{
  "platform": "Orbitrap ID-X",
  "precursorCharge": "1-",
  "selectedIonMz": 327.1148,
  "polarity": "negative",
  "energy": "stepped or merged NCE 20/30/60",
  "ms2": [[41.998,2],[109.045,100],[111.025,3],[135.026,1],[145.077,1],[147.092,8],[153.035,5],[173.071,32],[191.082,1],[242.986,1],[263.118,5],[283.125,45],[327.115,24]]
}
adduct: [M-H]-
neutral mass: 328.1223
precursor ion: C18H16FN2O3-
fragments: 283.125 C17H16FN2O-; 263.118 C17H15N2O-; 173.071 C10H9N2O-; 147.092 C9H11N2-; 109.045 C7H6F-
neutral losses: CO2 (carbon dioxide) to 283.125
diagnostic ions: 41.998 = cyanate
formula: C18H17FN2O3
rdbe: 11
groups: carboxylic acid; amide; benzene ring; pyridine; aryl fluoride
smiles: O=C(Cc1ccc(F)cc1)NCc1ccc(C(=O)O)c(C2CC2)n1
